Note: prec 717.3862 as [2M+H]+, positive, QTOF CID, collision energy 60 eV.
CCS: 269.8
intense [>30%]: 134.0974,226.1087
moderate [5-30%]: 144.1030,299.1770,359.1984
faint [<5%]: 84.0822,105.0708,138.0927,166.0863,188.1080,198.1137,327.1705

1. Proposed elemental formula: C20H26N2O4
2. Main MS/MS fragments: 359.1984 C20H27N2O4+; 226.1087 C11H16NO4+; 134.0974 C9H12N+
3. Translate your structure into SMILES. COC(=O)C1CCCCN1C(=O)C1CC(=O)N(c2cccc(C)c2C)C1
